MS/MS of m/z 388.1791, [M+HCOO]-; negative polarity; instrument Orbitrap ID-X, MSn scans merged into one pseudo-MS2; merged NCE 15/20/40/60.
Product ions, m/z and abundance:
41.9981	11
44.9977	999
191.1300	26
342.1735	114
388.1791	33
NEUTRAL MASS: 343.1808
FORMULA: C18H22FN5O
SMILES: c1cc(C)nnc1N1CCCC(NC(=O)NCc2cccc(F)c2)C1
